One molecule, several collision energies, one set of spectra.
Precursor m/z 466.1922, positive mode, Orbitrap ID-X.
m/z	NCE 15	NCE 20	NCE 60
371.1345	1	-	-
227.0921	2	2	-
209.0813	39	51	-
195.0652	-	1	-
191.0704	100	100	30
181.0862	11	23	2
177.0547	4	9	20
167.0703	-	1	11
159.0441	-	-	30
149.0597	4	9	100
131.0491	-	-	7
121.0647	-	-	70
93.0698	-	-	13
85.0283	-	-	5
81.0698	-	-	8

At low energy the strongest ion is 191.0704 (C11H11O3+), but at high energy 149.0597 (C9H9O2+) outgrows it.
- Which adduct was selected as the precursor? [M+NH4]+
- What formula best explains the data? C19H28O12
- Identify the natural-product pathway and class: Terpenoids; Monoterpenoids; Iridoids monoterpenoids
- Structural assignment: O=C(OC)C1=COC(OC2OC(CO)C(O)C(O)C2O)C2C1C(O)CC2(C)OC(C)=O
- Where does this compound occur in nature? Barleria lupulina, Barleria prionitis and others
